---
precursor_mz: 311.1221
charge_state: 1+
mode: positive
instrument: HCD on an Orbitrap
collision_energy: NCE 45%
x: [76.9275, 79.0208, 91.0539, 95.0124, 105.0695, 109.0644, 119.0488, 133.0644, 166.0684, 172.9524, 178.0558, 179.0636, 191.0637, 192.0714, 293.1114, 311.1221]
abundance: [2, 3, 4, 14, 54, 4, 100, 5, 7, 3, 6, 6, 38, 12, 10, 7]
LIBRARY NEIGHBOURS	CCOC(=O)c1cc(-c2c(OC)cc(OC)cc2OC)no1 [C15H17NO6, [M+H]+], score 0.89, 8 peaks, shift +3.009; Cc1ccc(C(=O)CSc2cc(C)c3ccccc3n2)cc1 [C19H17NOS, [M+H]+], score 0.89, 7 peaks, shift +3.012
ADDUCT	[M+H]+
CANDIDATE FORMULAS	C13H13F3N6 (-1.8 ppm), C18H18N2OS (+2.7 ppm), C23H15F (-3.1 ppm); 21 CHNOPSFCl formulas within 5 ppm
FORMULA	C18H18N2OS
RDBE	11
SMILES	Cc1ccc(C(=O)CSc2nc(C)c(C)c(C)c2C#N)cc1
